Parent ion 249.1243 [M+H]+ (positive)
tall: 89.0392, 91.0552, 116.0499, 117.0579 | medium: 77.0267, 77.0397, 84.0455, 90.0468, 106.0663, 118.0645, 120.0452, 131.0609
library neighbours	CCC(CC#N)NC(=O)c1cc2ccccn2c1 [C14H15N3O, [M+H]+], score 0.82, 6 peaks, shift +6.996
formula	C13H16N2O3
fragments	131.0609 C8H7N2+; 106.0663 C7H8N+; 77.0267 C5H3N+
smiles	O=C(c1ccnc(C(=O)O)c1)N(C(C)C)C1CC1
instrument	Bruker timsTOF Pro 2
collision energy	60 eV
ccs	159.3
